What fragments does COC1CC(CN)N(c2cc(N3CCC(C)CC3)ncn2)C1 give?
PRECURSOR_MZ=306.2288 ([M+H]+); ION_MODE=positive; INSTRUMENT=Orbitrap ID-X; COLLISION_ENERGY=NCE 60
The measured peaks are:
82.0650  8 = C5H8N+, 98.0961  7 = C6H12N+, 148.0743  5 = C7H8N4+, 149.1072  5, 160.0863  5 = C9H10N3+, 161.0821  17 = C8H9N4+, 164.0825  5 = C8H10N3O+, 193.1448  9 = C10H17N4+, 205.1448  31 = C11H17N4+, 216.1377  7, 217.1450  65 = C12H17N4+, 231.1601  9 = C13H19N4+, 233.1397  46 = C12H17N4O+, 245.1765  8 = C14H21N4+, 257.1759  63 = C15H21N4+, 289.2025  100 = C16H25N4O+
